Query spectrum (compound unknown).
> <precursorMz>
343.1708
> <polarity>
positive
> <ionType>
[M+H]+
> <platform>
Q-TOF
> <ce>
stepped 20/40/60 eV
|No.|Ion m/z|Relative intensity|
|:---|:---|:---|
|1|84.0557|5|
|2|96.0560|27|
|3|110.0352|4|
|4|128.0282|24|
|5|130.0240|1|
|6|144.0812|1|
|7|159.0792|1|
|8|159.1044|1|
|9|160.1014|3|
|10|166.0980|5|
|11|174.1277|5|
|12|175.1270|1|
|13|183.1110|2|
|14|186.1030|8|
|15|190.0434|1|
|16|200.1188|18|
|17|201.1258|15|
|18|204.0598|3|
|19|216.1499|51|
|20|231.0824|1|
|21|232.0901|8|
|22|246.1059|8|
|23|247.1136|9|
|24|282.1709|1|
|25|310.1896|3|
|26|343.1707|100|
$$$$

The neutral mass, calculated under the [M+H]+ assumption, is 343.1708 - 1.0073 = 342.1635 Da.
10 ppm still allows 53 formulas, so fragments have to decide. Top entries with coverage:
C17H22N6S +2.5 ppm, 97%
C15H24FN4O2P +4.2 ppm, 95%
C14H20F2N6O2 +5.7 ppm, 97%
Fragment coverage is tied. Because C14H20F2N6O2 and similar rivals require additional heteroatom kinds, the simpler C17H22N6S is chosen (+2.5 ppm; RDBE 10).
Fragments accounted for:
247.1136 C13H17N3S+, loss of C4H6N3
246.1059 C13H16N3S+, loss of C4H7N3
216.1499 C13H18N3+, loss of C4H5N3S
201.1258 C12H15N3+, loss of C5H8N3S
200.1188 C12H14N3+, loss of C5H9N3S
128.0282 C4H6N3S+, loss of C13H17N3
96.0560 C4H6N3+, loss of C13H17N3S
Interpreted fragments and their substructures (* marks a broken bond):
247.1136 *Sc1nnc(-c2ccc(C(C)(C)C)cc2)n1C
246.1059 *Sc1nnc(-c2ccc(C(C)(C)C)cc2)n1C
216.1499 *c1nnc(-c2ccc(C(C)(C)C)cc2)n1C
128.0282 *SCc1ncnn1C
Compound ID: 3-(4-tert-butylphenyl)-4-methyl-5-{[(1-methyl-1H-1,2,4-triazol-5-yl)methyl]sulfanyl}-4H-1,2,4-triazole; molecular formula C17H22N6S; SMILES Cn1ncnc1CSc1nnc(-c2ccc(C(C)(C)C)cc2)n1C
